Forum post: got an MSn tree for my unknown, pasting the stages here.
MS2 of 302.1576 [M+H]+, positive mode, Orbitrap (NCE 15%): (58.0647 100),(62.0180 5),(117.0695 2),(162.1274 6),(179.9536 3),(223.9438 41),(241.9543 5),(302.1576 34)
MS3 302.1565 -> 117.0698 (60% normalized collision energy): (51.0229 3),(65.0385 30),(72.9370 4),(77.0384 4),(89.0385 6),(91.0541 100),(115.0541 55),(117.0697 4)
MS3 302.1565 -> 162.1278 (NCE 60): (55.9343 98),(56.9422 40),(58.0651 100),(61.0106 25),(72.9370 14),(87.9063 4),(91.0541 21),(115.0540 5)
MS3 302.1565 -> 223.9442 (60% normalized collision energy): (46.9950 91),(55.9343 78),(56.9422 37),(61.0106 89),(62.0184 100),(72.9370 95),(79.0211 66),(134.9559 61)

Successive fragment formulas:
C18H24NOS+ -(C9H15NOS)-> C9H9+
C18H24NOS+ -(C7H8OS)-> C11H16N+
FORMULA	C18H23NOS
SMILES	COc1ccccc1SC(CCN(C)C)c1ccccc1
